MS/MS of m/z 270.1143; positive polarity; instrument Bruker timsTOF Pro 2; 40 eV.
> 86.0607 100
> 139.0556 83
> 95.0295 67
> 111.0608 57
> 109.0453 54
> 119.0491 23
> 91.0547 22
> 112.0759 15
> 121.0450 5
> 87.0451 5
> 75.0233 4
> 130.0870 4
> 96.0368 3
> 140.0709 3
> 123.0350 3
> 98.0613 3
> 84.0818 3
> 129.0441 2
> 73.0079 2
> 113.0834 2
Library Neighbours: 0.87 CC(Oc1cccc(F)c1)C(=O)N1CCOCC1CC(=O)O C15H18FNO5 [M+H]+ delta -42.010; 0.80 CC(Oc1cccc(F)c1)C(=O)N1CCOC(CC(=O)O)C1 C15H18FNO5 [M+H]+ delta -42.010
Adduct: [M+H]+
Formula: C13H16FNO4
Fragments: 139.0556 C8H8FO+, 95.0295 C6H4F+, 86.0607 C4H8NO+
Diagnostic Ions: 109.0453 = fluorobenzyl
Rdbe: 6
Smiles: O=C(NCCCC(=O)O)C(C)Oc1ccc(F)cc1
Name: 4-[2-(4-fluorophenoxy)propanamido]butanoic acid
